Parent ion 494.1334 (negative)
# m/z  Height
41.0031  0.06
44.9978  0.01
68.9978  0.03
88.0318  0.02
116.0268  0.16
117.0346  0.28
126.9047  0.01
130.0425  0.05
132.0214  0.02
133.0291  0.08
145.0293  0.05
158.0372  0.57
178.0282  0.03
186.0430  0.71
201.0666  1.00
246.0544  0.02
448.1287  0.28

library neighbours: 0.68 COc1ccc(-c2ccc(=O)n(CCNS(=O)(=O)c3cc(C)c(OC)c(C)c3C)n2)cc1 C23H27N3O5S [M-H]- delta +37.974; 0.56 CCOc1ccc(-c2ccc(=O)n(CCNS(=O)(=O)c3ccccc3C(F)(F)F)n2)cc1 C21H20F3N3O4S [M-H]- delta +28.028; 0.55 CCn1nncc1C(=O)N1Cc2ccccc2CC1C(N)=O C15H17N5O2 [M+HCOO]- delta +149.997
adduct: [M+HCOO]-
candidate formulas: C22H19F4N3O3 (-2.4 ppm), C16H27ClF3N3O4S (-2.4 ppm), C18H23F4N5S2 (+4.7 ppm); 120 CHNOPSFCl formulas within 5 ppm
formula: C22H19F4N3O3
fragments: 448.1287 C22H18F4N3O3-, 201.0666 C11H9N2O2-, 186.0430 C10H6N2O2-, 41.0031 C2HO-
smiles: COc1ccc(-c2ccc(=O)n(CCCC(=O)Nc3ccc(F)c(C(F)(F)F)c3)n2)cc1
instrument: Orbitrap ID-X, MSn scans merged into one pseudo-MS2
collision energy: NCE 15/20/40/60 merged
